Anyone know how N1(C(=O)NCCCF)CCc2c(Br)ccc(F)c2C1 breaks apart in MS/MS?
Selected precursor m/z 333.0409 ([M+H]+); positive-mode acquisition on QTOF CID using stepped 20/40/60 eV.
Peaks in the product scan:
(229.998,100),(333.041,72),(177.059,36),(134.053,35),(255.978,27),(133.045,13),(200.971,9),(122.053,9),(148.056,7),(151.080,7),(150.072,6),(150.048,5)
CCS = 163.8
